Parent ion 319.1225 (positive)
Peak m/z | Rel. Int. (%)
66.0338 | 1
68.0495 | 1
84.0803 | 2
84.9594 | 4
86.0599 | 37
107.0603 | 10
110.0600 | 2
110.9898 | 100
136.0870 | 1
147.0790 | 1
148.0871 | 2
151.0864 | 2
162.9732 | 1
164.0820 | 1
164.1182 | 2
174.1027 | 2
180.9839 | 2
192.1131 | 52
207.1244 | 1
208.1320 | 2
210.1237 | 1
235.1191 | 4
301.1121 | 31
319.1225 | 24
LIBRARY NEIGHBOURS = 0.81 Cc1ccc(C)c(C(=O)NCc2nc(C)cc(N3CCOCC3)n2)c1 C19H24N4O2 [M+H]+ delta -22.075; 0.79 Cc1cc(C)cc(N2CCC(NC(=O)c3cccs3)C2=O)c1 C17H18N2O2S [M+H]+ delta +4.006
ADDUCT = [M+H]+
FORMULA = C15H18N4O2S
PRECURSOR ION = C15H19N4O2S+
FRAGMENTS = 301.1121 C15H17N4OS+; 192.1131 C10H14N3O+; 110.9898 C5H3OS+; 107.0603 C6H7N2+; 86.0599 C4H8NO+
SMILES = C(=O)(NCc1nc(C)cc(N2CCOCC2)n1)c1cccs1
INSTRUMENT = Orbitrap ID-X
COLLISION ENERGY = 45% (normalized)
